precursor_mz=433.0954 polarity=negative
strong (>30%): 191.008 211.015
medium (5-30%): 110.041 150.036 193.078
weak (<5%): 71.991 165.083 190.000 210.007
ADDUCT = [M-H]-
CANDIDATE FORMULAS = C20H17F3N4O2S (+0.6 ppm), C13H20F6O9 (+3.5 ppm), C19H23N4O2PS2 (+6.2 ppm), C9H23ClF4N8OS2 (-7.9 ppm); 294 CHNOPSFCl formulas within 10 ppm
FORMULA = C20H17F3N4O2S
PRECURSOR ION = C20H16F3N4O2S-
SMILES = c1ccc(F)cc1NC(=O)CN(C)CC(=O)Nc1nc(-c2cc(F)ccc2F)cs1
NAME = N-[4-(2,5-difluorophenyl)-1,3-thiazol-2-yl]-2-({[(3-fluorophenyl)carbamoyl]methyl}(methyl)amino)acetamide
INSTRUMENT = Bruker timsTOF Pro 2
COLLISION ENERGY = 40 eV
CCS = 195.4
